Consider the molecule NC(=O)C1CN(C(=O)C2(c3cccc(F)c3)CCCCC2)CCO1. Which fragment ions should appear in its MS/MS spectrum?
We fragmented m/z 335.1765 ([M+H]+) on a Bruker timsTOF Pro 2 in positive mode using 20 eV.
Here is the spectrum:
strong (>30%): 177.108
medium (5-30%): 109.045 131.082 335.177
CCS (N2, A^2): 171.8
